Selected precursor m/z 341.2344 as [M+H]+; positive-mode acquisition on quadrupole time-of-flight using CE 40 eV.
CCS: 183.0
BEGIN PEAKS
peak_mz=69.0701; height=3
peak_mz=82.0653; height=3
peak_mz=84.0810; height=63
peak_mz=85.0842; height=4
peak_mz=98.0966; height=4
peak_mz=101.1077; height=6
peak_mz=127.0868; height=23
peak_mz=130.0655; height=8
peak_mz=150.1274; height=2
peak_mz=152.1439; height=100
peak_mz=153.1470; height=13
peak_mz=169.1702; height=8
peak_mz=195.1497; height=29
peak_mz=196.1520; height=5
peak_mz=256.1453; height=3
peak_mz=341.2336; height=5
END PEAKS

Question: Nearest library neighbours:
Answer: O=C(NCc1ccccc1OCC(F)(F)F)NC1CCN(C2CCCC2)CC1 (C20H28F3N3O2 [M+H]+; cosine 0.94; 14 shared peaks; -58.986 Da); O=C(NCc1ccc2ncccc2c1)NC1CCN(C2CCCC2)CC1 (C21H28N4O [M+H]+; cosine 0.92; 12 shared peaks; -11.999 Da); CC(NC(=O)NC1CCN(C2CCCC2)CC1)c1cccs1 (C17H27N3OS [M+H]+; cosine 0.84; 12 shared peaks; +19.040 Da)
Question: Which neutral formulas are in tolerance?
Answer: C17H29FN4O2 (-1.0 ppm), C20H28N4O (+2.4 ppm), C10H26F2N10O (+3.6 ppm), C15H34FN2O3P (-5.8 ppm), C19H32O5 (+6.3 ppm); 20 CHNOPSFCl formulas within 10 ppm
Question: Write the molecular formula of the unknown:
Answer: C20H28N4O
Question: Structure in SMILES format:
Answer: C(C)(NC(=O)NC1CCN(C2CCCC2)CC1)c1cccc(C#N)c1
